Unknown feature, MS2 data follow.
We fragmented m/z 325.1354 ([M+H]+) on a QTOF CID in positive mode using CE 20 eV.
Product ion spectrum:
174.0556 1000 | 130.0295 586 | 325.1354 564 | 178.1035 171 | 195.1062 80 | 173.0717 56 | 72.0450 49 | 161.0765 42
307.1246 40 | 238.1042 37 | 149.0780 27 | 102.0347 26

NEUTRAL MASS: 324.1274
PRECURSOR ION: C19H18FN2O2+
FRAGMENTS: 195.1062 C11H14FNO+, 178.1035 C11H13FN+, 174.0556 C10H8NO2+
FORMULA: C19H17FN2O2
RDBE: 12
GROUPS: amide, nitrile, benzene ring, morpholine, aryl fluoride
SMILES: c1c(C2CN(C(=O)c3cccc(C#N)c3)CCO2)ccc(F)c1C
